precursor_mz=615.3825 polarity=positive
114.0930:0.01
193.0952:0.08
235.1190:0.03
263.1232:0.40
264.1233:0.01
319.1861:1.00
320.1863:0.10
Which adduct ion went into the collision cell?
[2M+Na]+
Calc. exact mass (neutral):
296.1961
Empirical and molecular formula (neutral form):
C13H24N6O2
Formula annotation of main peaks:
319.1861 C13H24N6NaO2+, 263.1232 C9H16N6NaO2+, 235.1190 C11H15N4O2+, 193.0952 C8H14N2NaO2+
Assigned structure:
COCC1(C(N)=O)CCCN1Cc1nnnn1C(C)(C)C
Instrument:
Bruker timsTOF Pro 2
Which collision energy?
40 eV
Collision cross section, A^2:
239.9
